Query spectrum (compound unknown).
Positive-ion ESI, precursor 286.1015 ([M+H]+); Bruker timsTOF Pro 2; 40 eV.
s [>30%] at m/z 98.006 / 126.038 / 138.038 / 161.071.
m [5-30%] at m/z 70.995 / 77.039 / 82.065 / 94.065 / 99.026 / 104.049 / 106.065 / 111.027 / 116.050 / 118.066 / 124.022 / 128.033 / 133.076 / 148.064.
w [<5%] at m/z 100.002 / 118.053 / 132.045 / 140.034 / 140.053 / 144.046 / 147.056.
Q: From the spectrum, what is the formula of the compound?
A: C15H15N3OS
Q: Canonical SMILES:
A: O=C1NCc2c(NCc3scnc3C3CC3)cccc21
